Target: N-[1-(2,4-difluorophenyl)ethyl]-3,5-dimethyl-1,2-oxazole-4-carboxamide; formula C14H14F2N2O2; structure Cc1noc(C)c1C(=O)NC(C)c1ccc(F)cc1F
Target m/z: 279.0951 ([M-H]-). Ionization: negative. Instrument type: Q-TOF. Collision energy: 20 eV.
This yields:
# big peaks (>30%)
121.0410 [C6H5N2O-]
# mid-size peaks (5-30%)
259.0889 [C14H12FN2O2-]	162.0362 [C9H5FNO-]	221.0824	218.0634	82.0299 [C4H4NO-]	190.0679	96.0458 [C5H6NO-]	176.0530	174.0725	131.0242 [C7H3N2O-]	279.0945 [C14H13F2N2O2-]	106.0173 [C5H2N2O-]	135.0260
# small peaks (<5%)
113.0208 [C6H3F2-]	77.0399 [C6H5-]
Ion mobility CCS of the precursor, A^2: 172.2
